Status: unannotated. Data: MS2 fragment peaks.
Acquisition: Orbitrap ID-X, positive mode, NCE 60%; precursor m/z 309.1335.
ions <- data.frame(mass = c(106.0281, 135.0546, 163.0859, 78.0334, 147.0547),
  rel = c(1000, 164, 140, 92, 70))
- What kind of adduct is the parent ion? [M+H]+
- State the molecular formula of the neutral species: C17H16N4O2
- Assigned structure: O=C(NCCCn1cnc2ccccc2c1=O)c1ccncc1
